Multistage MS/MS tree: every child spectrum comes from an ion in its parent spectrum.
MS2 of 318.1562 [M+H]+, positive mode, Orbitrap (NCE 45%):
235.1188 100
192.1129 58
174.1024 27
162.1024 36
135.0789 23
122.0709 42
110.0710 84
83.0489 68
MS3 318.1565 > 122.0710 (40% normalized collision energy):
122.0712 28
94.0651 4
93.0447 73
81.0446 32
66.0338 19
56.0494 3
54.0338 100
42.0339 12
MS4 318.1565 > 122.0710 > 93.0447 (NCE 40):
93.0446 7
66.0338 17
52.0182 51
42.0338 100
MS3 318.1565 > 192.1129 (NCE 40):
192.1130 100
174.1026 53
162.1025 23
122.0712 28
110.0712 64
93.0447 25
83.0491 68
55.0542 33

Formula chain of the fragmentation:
C15H20N5O3+ -(C9H12N2O3)-> C6H8N3+ -(CH3N)-> C5H5N2+
C15H20N5O3+ -(C5H6N2O2)-> C10H14N3O+
1. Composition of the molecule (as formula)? C15H19N5O3
2. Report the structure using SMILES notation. Cc1nccc(NC2COCCC2NC(=O)c2cc(C)on2)n1
